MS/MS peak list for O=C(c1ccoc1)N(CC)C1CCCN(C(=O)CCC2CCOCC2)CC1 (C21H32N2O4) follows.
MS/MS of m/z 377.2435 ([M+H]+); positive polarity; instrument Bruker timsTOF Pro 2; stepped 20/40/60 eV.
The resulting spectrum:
79.054 53
81.070 78
95.013 211
95.086 123
98.097 947
140.071 79
141.091 41
220.170 40
237.160 229
238.180 409
265.227 48
377.244 999
Collision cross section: 185.4
